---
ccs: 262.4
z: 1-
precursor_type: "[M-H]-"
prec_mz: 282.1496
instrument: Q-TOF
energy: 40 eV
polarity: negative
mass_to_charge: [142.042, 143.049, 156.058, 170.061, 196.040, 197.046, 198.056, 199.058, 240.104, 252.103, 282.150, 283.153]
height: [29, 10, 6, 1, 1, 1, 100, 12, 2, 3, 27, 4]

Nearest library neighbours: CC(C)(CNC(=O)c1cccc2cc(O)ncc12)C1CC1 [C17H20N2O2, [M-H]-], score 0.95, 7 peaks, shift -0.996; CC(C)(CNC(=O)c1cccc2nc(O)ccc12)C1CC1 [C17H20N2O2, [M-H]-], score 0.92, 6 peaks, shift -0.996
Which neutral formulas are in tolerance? C8H19F2N7O2 (+0.2 ppm), C18H21NO2 (-1.2 ppm), C13H22ClN5 (+1.8 ppm), C10H23ClFN5O (-2.3 ppm), C8H22FN7OS (-7.7 ppm); 20 CHNOPSFCl formulas within 10 ppm
Deduce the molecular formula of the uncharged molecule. C18H21NO2
For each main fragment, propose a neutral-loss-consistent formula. 198.056 C12H8NO2-; 156.058 C11H8O-; 142.042 C10H6O-
How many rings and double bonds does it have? 9
Functional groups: amide; phenol; benzene ring
Structural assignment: CC(C)(CNC(=O)c1cccc2cc(O)ccc12)C1CC1
